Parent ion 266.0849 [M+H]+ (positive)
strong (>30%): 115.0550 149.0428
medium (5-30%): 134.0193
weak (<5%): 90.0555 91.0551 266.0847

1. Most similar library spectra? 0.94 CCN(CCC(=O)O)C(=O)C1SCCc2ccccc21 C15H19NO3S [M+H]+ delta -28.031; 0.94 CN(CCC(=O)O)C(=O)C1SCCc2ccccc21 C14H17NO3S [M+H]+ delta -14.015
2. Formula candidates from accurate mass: C13H15NO3S (+1.4 ppm), C10H14ClF2N3O (-6.5 ppm), C9H15NO8 (-8.1 ppm); 20 CHNOPSFCl formulas within 10 ppm
3. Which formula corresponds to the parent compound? C13H15NO3S
4. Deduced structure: CC(NC(=O)C1SCCc2ccccc21)C(=O)O
5. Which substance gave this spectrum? (2S)-2-[(3,4-dihydro-1H-2-benzothiopyran-1-yl)formamido]propanoic acid
6. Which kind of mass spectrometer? Bruker timsTOF Pro 2
7. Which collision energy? 20/40/60 eV combined
8. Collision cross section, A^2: 154.6
